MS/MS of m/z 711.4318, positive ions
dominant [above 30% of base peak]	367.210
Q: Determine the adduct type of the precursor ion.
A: [2M+Na]+
Q: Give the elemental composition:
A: C19H28N4O2
Q: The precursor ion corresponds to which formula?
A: C38H56N8NaO4+
Q: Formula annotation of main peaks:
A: 367.210 C19H28N4NaO2+
Q: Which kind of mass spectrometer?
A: Bruker timsTOF Pro 2
Q: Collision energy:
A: 40 eV
Q: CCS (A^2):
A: 256.1
